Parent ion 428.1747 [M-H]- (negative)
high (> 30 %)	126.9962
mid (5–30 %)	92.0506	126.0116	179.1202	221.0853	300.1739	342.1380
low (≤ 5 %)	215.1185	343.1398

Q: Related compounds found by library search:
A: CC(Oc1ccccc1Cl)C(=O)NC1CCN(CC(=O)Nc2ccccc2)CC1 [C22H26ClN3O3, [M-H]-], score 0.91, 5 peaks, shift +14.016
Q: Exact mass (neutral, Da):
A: 429.1819
Q: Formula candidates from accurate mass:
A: C23H28ClN3O3 (+0.1 ppm), C24H23F4N3 (-1.9 ppm), C13H25F2N7O7 (+8.4 ppm), C17H27N5O8 (-9.3 ppm); 131 CHNOPSFCl formulas within 10 ppm
Q: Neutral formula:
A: C23H28ClN3O3
Q: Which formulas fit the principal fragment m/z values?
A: 342.1380 C19H21ClN3O-, 126.9962 C6H4ClO-, 92.0506 C6H6N-
Q: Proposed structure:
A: CC(C)(Oc1ccc(Cl)cc1)C(=O)NC1CCN(CC(=O)Nc2ccccc2)CC1
Q: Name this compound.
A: 2-(4-chlorophenoxy)-2-methyl-N-{1-[(phenylcarbamoyl)methyl]piperidin-4-yl}propanamide
Q: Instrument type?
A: Bruker timsTOF Pro 2
Q: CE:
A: 40 eV
Q: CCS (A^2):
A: 203.1
